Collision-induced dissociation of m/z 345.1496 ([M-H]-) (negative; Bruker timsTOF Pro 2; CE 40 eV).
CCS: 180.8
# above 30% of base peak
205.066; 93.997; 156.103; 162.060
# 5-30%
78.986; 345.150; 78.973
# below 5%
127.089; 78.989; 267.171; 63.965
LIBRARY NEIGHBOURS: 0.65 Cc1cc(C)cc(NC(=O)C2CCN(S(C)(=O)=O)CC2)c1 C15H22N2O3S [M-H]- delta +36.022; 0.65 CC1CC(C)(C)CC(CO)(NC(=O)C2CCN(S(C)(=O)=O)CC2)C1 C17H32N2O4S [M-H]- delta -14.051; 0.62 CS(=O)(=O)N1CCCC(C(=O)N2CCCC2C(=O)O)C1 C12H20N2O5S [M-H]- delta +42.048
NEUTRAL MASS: 346.1562
CANDIDATE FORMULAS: C15H26N2O5S (+1.8 ppm), C16H22N6OS (-2.0 ppm), C14H28ClFO6 (+3.0 ppm), C18H31ClS2 (+3.8 ppm), C17H27ClO5 (+6.3 ppm); 64 CHNOPSFCl formulas within 10 ppm
FORMULA: C15H26N2O5S
SMILES: CS(=O)(=O)N1CCC(C(=O)NC2(CC(=O)O)CCCCC2)CC1
NAME: 2-[1-(1-methanesulfonylpiperidine-4-amido)cyclohexyl]acetic acid
